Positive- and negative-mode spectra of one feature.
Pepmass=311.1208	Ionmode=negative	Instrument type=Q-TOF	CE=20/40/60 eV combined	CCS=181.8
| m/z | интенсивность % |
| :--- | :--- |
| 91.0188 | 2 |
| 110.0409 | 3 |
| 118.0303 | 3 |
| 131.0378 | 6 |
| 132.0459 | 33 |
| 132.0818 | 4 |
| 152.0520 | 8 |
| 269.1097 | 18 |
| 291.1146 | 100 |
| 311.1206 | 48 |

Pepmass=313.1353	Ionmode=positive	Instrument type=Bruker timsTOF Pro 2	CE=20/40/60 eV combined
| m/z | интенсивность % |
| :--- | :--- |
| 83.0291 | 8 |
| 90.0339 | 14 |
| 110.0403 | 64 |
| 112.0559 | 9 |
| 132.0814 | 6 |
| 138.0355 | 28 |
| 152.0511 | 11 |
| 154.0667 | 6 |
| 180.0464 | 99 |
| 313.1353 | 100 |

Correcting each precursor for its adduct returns 312.1281 from 311.1208 as [M-H]-; 312.1280 from 313.1353 as [M+H]+.
Formula	C18H17FN2O2
Fragments	from the [M+H]+ precursor, 180.0464 C9H7FNO2+; 152.0511 C8H7FNO+; 138.0355 C7H5FNO+; 110.0403 C6H5FN+; 90.0339 C6H4N+
Smiles	CC(=O)Nc1cc(C(=O)Nc2ccc3c(c2)CCC3)ccc1F
Name	N-(2,3-dihydro-1H-inden-5-yl)-3-acetamido-4-fluorobenzamide
